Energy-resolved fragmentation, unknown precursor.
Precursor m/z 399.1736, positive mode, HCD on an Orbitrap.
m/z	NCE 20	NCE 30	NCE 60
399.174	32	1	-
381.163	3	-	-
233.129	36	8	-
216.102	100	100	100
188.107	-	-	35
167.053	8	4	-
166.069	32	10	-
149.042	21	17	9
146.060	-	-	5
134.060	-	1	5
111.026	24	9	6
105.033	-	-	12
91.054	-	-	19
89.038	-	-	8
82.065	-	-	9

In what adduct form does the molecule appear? [M+H]+. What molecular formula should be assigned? C22H26N2O3S. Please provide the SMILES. CC1(CNC(=O)c2ccc(CN3CCCCC3=O)cc2)OCCc2sccc21.
